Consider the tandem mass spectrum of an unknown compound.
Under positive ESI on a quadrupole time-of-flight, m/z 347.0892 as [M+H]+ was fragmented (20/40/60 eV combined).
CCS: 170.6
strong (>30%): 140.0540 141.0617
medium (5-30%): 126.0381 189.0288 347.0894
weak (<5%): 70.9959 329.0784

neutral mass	346.0810
precursor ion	C17H19N2O2S2+
fragments	189.0288 C7H11NOS2+; 141.0617 C7H11NS+; 140.0540 C7H10NS+; 126.0381 C6H8NS+
formula	C17H18N2O2S2
rdbe	10
groups	benzene ring; thiazole
smiles	c1c(-c2ccccc2)noc1CS(=O)Cc1csc(C(C)C)n1
